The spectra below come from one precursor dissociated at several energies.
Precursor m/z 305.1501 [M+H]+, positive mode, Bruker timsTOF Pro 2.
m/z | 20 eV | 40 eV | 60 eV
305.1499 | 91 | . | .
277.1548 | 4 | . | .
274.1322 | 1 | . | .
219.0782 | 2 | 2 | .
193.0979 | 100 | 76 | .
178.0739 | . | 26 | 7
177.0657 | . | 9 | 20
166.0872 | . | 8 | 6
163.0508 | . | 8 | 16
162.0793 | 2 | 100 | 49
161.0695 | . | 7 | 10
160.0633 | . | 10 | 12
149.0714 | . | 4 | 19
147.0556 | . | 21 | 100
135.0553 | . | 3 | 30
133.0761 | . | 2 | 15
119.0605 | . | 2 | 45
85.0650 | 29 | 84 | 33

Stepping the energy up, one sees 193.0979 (C10H13N2O2+) lose its lead to 147.0556 (C8H7N2O+).
- What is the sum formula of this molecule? C16H20N2O4
- Annotation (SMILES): COc1ccc(Cc2noc(C3OCCC3C)n2)cc1OC
- Name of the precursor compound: 3-[(3,4-dimethoxyphenyl)methyl]-5-(3-methyloxolan-2-yl)-1,2,4-oxadiazole
